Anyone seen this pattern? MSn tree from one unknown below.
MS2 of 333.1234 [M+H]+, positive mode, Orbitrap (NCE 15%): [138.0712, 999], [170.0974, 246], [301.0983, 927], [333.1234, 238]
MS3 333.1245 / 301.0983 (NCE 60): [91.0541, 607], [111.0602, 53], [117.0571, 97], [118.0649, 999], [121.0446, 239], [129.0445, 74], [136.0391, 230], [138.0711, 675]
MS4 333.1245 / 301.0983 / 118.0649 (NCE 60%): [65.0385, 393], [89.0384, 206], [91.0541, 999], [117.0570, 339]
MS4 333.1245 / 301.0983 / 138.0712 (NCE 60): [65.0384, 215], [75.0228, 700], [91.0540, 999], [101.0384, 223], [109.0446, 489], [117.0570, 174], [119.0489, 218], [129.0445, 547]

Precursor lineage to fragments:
C17H18FN2O4+, minus CH4O gives C16H14FN2O3+, minus C8H6FNO3 gives C8H8N+
C17H18FN2O4+, minus CH4O gives C16H14FN2O3+, minus C8H5NO3 gives C8H9FN+
FORMULA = C17H17FN2O4
SMILES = COC(CNC(=O)Nc1ccc2c(c1)OCO2)c1cccc(F)c1
